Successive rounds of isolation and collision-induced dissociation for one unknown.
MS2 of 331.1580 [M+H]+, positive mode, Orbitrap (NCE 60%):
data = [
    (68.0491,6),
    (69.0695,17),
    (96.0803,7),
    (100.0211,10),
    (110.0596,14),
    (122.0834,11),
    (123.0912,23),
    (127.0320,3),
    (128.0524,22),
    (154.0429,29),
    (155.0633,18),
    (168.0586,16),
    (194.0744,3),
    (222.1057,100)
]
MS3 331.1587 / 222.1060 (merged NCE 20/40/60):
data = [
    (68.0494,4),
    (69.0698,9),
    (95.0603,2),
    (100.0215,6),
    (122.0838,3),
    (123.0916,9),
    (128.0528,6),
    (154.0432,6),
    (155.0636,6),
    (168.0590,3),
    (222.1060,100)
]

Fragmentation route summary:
C17H23N4OS+, minus C6H7NO gives C11H16N3S+
formula	C17H22N4OS
smiles	Cc1cnccc1OCC1CCN(c2nc(C3CC3)ns2)CC1
